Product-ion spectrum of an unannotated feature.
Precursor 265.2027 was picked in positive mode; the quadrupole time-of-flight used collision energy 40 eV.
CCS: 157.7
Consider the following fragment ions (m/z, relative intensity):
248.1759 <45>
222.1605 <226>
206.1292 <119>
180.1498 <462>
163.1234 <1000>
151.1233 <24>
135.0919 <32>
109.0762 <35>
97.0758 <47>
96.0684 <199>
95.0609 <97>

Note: [M+H]+ assumed; M = 265.2027 - 1.0073 = 264.1954 Da.
Against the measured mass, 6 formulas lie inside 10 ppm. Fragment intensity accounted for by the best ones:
C14H24N4O +1.6 ppm, 100%
C13H28O5 +6.6 ppm, 0%
C7H21FN10 +7.4 ppm, 77%
The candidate C14H24N4O wins on explained fragment intensity; error +1.6 ppm, RDBE 5.
Proposed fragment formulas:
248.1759 C14H22N3O+, loss of ammonia (H3N)
222.1605 C12H20N3O+, loss of C2H5N
206.1292 C11H16N3O+, loss of C3H9N
180.1498 C10H18N3+, loss of C4H7NO
163.1234 C10H15N2+, loss of C4H10N2O
109.0762 C6H9N2+, loss of C8H16N2O
97.0758 C5H9N2+, loss of C9H16N2O
96.0684 C5H8N2+, loss of C9H17N2O
95.0609 C5H7N2+, loss of C9H18N2O
Parts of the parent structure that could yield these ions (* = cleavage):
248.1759 *C(C)CC(=O)N1CCC(Cc2nccn2C)CC1
222.1605 *CC(=O)N1CCC(Cc2nccn2C)CC1
206.1292 *C(=O)N1CCC(Cc2nccn2C)CC1
180.1498 *N1CCC(Cc2nccn2C)CC1
Note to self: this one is CC(N)CC(=O)N1CCC(Cc2nccn2C)CC1, C14H24N4O.
